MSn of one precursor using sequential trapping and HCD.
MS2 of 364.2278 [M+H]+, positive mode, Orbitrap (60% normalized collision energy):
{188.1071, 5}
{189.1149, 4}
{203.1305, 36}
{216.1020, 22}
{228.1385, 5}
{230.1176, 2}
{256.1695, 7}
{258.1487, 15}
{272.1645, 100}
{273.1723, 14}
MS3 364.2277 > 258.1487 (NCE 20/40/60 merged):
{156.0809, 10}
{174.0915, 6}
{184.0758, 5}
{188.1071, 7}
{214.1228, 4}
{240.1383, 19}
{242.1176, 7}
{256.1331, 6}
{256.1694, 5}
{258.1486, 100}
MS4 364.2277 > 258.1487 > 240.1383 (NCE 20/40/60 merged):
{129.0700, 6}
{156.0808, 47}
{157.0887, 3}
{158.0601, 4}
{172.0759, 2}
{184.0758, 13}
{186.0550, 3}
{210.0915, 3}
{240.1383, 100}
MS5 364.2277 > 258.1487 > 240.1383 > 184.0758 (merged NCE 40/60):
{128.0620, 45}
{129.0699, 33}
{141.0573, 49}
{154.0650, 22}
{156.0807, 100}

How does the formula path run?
C24H30NO2+ -(C8H10)-> C16H20NO2+ -(H2O)-> C16H18NO+ -(C4H8)-> C12H10NO+
Molecular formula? C24H29NO2. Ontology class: Benzoquinolines. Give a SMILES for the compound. CC1(C)CC(=O)C2=C(C1)NC1=C(C(=O)CC(C)(C)C1)C2Cc1ccccc1.
